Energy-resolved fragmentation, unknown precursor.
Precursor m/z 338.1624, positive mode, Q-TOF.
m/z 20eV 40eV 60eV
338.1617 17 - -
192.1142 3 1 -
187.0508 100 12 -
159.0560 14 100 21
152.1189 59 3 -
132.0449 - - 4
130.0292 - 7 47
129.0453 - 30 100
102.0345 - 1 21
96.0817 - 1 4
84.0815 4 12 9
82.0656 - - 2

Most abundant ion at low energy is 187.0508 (C10H7N2O2+); at high energy it is 129.0453 (C8H5N2+).
Question: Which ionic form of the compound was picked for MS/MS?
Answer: [M+H]+
Question: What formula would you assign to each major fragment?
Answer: 187.0508 C10H7N2O2+; 159.0560 C9H7N2O+; 152.1189 C8H14N3+; 130.0292 C8H4NO+; 129.0453 C8H5N2+; 102.0345 C7H4N+; 84.0815 C5H10N+
Question: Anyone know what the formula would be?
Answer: C18H19N5O2
Question: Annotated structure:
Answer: O=C(Cn1cnc2ccccc2c1=O)N1CCCC(n2cccn2)C1
